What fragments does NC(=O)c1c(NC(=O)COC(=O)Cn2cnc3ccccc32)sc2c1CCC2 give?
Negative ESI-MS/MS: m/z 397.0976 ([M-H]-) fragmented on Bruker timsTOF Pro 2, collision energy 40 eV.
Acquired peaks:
strong (>30%): 131.061 [C8H7N2-] 138.037 [C7H8NS-] 175.051
medium (5-30%): 100.002 [C3H2NO3-] 100.006 111.028 164.017 [C8H6NOS-] 239.049 [C10H11N2O3S-] 239.059
weak (<5%): 90.987 136.022 [C7H6NS-] 147.054 164.015 196.043 [C9H10NO2S-] 215.042
Ion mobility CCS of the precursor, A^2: 198.7
